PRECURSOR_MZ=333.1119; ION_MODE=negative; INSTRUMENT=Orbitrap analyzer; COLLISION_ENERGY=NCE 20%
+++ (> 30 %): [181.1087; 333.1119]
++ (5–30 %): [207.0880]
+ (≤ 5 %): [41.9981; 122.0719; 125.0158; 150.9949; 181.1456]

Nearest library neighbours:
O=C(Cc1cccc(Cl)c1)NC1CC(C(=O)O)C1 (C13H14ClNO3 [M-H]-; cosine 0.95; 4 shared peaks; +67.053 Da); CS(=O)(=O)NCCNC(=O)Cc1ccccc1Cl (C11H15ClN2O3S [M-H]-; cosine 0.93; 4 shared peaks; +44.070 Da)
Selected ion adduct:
[M-H]-
Which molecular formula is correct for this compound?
C16H19ClN4O2
Can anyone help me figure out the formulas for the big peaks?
207.0880 C9H11N4O2-; 181.1087 C8H13N4O-; 125.0158 C7H6Cl-; 122.0719 C6H8N3-
2D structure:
Cc1nc(C2CCC(CNC(=O)Cc3ccccc3Cl)O2)n[nH]1
